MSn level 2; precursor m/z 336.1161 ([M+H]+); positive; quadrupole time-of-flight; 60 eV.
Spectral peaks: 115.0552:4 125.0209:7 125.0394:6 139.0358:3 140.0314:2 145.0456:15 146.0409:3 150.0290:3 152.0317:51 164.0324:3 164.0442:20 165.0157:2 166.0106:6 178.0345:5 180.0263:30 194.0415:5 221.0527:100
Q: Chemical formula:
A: C16H15F2N3O3
Q: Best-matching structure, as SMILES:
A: Cn1cc(C(=O)N2CCC(C(=O)O)C2)c(-c2ccc(F)cc2F)n1
